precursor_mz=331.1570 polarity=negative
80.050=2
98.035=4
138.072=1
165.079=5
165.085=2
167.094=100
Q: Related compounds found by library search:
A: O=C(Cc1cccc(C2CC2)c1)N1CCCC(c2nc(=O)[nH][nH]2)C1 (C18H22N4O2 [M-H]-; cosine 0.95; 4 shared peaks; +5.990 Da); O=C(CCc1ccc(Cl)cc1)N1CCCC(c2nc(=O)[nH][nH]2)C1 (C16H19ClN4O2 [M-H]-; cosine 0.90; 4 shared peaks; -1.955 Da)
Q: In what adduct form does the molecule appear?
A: [M-H]-
Q: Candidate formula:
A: C17H21FN4O2
Q: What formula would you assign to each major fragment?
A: 167.094 C7H11N4O-; 98.035 C3H4N3O-
Q: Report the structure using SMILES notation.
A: N1(C(=O)CC(C)c2ccc(F)cc2)CCCC(c2nc(=O)[nH][nH]2)C1
Q: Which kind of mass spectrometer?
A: Bruker timsTOF Pro 2
Q: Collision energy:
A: 60 eV
Q: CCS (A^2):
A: 188.7
